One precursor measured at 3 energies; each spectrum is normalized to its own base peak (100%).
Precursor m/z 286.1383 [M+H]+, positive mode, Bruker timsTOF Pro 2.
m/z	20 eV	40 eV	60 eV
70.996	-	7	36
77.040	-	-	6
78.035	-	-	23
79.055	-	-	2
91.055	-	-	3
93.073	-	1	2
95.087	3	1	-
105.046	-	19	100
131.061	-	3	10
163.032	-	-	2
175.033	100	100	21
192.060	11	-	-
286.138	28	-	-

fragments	192.060 C9H10N3S+; 175.033 C9H7N2S+; 78.035 C5H4N+
formula	C16H19N3S
smiles	c1ccc(-c2nc(CNC3CC4(CCC4)C3)cs2)nc1
